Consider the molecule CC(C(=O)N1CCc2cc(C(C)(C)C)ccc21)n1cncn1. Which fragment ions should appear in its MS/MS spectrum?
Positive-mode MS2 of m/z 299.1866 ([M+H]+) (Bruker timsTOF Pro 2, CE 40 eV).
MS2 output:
Product m/z,Abund,Annotation
118.0657,2,C8H8N+
129.0709,3,C10H9+
131.0739,2,
132.0813,3,
146.0971,42,C10H12N+
156.0814,5,C11H10N+
159.0689,6,
172.1131,4,C12H14N+
174.0919,69,C11H12NO+
186.1286,5,C13H16N+
187.1361,19,C13H17N+
202.1596,100,C14H20N+
Collision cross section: 185.0
